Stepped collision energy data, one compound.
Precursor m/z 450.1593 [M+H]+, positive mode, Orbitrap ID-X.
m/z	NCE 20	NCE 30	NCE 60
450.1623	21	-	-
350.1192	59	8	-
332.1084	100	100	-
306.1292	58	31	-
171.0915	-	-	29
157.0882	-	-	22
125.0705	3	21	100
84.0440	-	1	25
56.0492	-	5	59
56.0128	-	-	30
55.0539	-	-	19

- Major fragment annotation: 171.0915 C11H11N2+; 125.0705 C6H9N2O+; 84.0440 C4H6NO+; 56.0492 C3H6N+; 56.0128 C2H2NO+; 55.0539 C4H7+
- Formula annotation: C23H23N5O3S
- Candidate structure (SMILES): c1ccccc1C1=C(C)C(N2CCCN(C(=O)Nc3cccc(C#N)c3)CC2)=NS1(=O)=O
- Compound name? N-(3-CYANOPHENYL)-4-(4-METHYL-1,1-DIOXIDO-5-PHENYL-3-ISOTHIAZOLYL)-1,4-DIAZEPANE-1-CARBOXAMIDE
